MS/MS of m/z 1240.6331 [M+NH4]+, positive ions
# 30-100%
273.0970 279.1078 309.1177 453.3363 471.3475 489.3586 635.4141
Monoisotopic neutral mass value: 1222.5982
State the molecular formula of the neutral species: C58H94O27
What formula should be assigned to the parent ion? C58H98NO27+
Fragmentation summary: 635.4141 C36H59O9+, 309.1177 C12H21O9+, 279.1078 C11H19O8+
Anyone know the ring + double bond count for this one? 12
Structural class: Lipids and lipid-like molecules / Prenol lipids
Which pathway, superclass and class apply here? Terpenoids > Triterpenoids > Oleanane triterpenoids
Structure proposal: C1(OC2C(O)CC3(C)C(CCC4(C)C3CC=C3C5CC(C)(C)CCC5(C(=O)OC5OC(CO)C(O)C(O)C5OC5OC(C)C(OC6OCC(O)C(O)C6O)C(OC6OCC(O)(CO)C6O)C5O)CCC34C)C2(C)CO)OC(CO)C(O)C(O)C1O
Q: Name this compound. Polygalasaponin V
Associated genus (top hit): Polygala
MS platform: Orbitrap ID-X
Collision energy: 15% (normalized)
